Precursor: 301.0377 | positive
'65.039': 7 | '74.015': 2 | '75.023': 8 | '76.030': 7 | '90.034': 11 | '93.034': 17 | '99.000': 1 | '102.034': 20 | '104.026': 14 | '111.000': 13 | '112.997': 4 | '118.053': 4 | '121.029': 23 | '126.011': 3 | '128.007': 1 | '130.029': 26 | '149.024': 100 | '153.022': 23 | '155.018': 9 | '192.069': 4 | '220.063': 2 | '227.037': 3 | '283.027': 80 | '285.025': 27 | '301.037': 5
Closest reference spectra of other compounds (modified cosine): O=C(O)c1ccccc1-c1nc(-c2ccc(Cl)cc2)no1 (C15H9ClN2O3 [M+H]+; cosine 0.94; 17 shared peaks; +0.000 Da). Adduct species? [M+H]+. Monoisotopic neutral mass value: 300.0302. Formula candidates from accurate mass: C15H9ClN2O3 (+0.8 ppm), C9H13FO8S (-3.6 ppm), C14H14Cl2O3 (-5.3 ppm), C8H14ClN2O6P (+8.7 ppm); 70 CHNOPSFCl formulas within 10 ppm. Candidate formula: C15H9ClN2O3. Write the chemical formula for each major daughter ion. 283.027 C15H8ClN2O2+, 153.022 C7H6ClN2+, 130.029 C8H4NO+, 121.029 C7H5O2+, 111.000 C6H4Cl+, 93.034 C6H5O+, 76.030 C6H4+, 75.023 C6H3+. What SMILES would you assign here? O=C(O)c1ccccc1-c1nc(-c2ccccc2Cl)no1. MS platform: Bruker timsTOF Pro 2. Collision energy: 20/40/60 eV combined. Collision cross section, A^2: 158.8.
